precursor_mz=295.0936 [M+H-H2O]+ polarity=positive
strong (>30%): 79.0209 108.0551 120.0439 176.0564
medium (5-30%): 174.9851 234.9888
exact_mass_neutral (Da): 312.0971. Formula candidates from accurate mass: C14H12N6O3 (-0.6 ppm), C12H21ClO7 (-2.2 ppm), C12H22FO4PS (+2.7 ppm), C14H15ClF2N4 (+5.0 ppm); 30 CHNOPSFCl formulas within 5 ppm. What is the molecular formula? C14H12N6O3. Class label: Pteridines and derivatives. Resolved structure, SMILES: Nc1nc(=O)c2nc(CNc3ccc(C(=O)O)cc3)cnc2[nH]1. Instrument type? Orbitrap ID-X. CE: NCE 45.
